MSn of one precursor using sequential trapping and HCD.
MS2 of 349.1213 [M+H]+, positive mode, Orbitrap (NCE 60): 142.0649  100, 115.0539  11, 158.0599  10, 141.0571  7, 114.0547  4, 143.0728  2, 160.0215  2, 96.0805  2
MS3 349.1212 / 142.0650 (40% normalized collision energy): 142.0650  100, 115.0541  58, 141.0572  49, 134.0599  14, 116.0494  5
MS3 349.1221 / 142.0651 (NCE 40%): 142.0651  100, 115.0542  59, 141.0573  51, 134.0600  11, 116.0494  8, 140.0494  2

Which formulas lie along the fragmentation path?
C17H21N2O4S+, minus C7H13NO4S gives C10H8N+
C17H21N2O4S+, minus C7H13NO4S gives C10H8N+
1. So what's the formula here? C17H20N2O4S
2. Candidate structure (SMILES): c1(C)ccc2cccnc2c1S(=O)(=O)N1CCC(C(=O)O)C1CC
